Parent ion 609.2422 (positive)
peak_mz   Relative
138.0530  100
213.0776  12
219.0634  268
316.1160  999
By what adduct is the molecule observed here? [2M+Na]+
Monoisotopic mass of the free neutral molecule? 293.1263
So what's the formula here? C15H19NO5
SMILES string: COc1cccc(OC)c1CC(=O)N1CCCC1C(=O)O
Instrument: Bruker timsTOF Pro 2
CE: 60 eV
CCS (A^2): 227.2
